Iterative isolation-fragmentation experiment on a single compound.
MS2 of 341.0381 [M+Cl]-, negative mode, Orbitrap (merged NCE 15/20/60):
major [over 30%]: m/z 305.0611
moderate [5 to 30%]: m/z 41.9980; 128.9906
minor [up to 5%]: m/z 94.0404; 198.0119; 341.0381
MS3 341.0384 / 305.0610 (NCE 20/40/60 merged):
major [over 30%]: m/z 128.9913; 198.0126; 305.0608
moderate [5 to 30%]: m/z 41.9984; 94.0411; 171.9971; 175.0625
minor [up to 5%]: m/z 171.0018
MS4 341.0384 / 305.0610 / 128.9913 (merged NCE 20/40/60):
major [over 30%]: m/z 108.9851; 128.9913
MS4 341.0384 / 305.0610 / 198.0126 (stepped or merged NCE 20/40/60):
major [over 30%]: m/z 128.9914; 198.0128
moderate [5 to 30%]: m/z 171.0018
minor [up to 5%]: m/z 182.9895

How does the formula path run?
C14H12Cl2FN4O-, minus ClH gives C14H11ClFN4O-, minus C8H8N4O gives C6H3ClF-
C14H12Cl2FN4O-, minus ClH gives C14H11ClFN4O-, minus C5H5N3 gives C9H6ClFNO-
1. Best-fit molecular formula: C14H12ClFN4O
2. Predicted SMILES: O=C(NC1CN(c2cnccn2)C1)c1cc(F)cc(Cl)c1
